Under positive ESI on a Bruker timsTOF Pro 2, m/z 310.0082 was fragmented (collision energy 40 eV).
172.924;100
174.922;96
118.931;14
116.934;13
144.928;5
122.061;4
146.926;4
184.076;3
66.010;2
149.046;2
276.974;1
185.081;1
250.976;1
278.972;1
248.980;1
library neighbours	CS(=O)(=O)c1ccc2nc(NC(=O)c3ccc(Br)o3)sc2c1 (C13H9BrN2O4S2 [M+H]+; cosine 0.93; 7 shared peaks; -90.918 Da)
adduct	[M+H]+
formula	C13H12BrNO3
name	5-bromo-N-(2-methoxy-5-methylphenyl)furan-2-carboxamide
smiles	c1cc(OC)c(NC(=O)c2ccc(Br)o2)cc1C
